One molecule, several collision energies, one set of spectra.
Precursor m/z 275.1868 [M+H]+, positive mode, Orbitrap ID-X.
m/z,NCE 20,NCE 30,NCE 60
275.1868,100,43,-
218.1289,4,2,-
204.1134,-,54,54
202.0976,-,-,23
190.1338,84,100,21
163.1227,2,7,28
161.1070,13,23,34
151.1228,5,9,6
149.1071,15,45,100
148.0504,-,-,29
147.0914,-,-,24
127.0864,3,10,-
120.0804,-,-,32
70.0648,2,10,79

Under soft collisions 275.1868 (C15H23N4O+) leads; under hard collisions 149.1071 (C9H13N2+) leads.
{"fragments": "204.1134 C11H14N3O+; 202.0976 C11H12N3O+; 190.1338 C11H16N3+; 163.1227 C10H15N2+; 161.1070 C10H13N2+; 149.1071 C9H13N2+; 147.0914 C9H11N2+; 120.0804 C8H10N+", "formula": "C15H22N4O", "smiles": "C=CCNC(=O)CN1CCc2ccnc(N(C)C)c2C1"}
